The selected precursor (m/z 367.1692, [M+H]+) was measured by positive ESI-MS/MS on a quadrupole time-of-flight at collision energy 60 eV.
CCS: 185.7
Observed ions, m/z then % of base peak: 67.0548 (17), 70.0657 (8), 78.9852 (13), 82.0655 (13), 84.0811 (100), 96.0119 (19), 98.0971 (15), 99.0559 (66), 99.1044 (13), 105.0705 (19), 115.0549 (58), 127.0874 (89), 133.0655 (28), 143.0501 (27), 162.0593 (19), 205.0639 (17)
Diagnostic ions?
84.0811 = tetrahydropyridinium (piperidine type)
What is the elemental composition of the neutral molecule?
C18H26N2O4S
Identify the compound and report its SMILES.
CCN(C1CCN(C(=O)C2(O)Cc3ccccc3C2)CC1)S(C)(=O)=O
